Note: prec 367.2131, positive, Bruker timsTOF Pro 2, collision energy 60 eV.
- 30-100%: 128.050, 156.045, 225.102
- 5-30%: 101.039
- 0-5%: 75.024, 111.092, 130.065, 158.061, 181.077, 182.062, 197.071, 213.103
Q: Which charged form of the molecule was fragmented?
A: [M+H]+
Q: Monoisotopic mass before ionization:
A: 366.2056
Q: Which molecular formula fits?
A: C21H26N4O2
Q: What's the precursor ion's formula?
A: C21H27N4O2+
Q: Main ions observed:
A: 225.102 C14H13N2O+, 156.045 C10H6NO+, 128.050 C9H6N+
Q: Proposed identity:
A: 1-(pyrrolidin-1-yl)-2-[4-(quinoline-3-carbonyl)-1,4-diazepan-1-yl]ethan-1-one
Q: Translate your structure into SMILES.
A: O=C(CN1CCCN(C(=O)c2cnc3ccccc3c2)CC1)N1CCCC1
